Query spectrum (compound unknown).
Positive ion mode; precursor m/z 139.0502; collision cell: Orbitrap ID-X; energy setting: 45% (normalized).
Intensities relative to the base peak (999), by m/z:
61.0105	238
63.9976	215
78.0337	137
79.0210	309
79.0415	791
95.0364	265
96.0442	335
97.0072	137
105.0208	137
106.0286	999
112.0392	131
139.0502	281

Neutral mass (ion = [M+H]+): 139.0502 - 1.0073 = 138.0429 Da.
Note: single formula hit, C6H6N2O2, err 0.0 ppm, RDBE 5 (window 5 ppm).
Identify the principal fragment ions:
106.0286 C6H4NO+, loss of H3NO
96.0442 C5H6NO+, loss of isocyanic acid (CHNO)
95.0364 C5H5NO+, loss of CH2NO
79.0415 C5H5N+, loss of CH2NO2
78.0337 C5H4N+, loss of CH3NO2
Fragment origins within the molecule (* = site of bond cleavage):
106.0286 *C(=O)c1ccc[n+](*)c1
96.0442 *c1ccc[n+]([O-])c1
95.0364 *c1ccc[n+]([O-])c1
79.0415 *c1ccc[n+](*)c1
So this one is Nicotinamide N-oxide, C6H6N2O2, with SMILES NC(=O)c1ccc[n+]([O-])c1.
